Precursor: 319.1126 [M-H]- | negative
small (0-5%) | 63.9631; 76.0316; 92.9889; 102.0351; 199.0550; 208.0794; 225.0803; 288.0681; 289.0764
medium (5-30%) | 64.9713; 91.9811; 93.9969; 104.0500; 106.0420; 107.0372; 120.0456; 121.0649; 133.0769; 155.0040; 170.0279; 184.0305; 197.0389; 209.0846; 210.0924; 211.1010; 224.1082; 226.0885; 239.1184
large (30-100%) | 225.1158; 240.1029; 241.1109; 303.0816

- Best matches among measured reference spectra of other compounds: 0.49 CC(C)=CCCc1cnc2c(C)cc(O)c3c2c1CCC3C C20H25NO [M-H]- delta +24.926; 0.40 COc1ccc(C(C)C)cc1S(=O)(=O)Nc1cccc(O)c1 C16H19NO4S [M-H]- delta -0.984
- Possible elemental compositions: C9H20N8OS2 (-0.9 ppm), C12H23ClF2O5 (-1.0 ppm), C16H20N2O3S (+1.3 ppm), C18H21ClO3 (+6.1 ppm), C9H20F3N4O3P (-8.2 ppm); 53 CHNOPSFCl formulas within 10 ppm
- Elemental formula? C16H20N2O3S
- Major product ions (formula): 303.0816 C15H15N2O3S-; 225.1158 C15H15NO-; 224.1082 C15H14NO-; 210.0924 C14H12NO-; 197.0389 C8H9N2O2S-; 155.0040 C6H5NO2S-; 121.0649 C8H9O-; 91.9811 CH2NO2S-
- Name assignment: 4-{[(3-methoxy-4-methylphenyl)methyl]amino}-N-methylbenzene-1-sulfonamide
- Give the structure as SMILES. CNS(=O)(=O)c1ccc(NCc2ccc(C)c(OC)c2)cc1
- Instrument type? Bruker timsTOF Pro 2
- Which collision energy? 40 eV
- CCS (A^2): 181.7
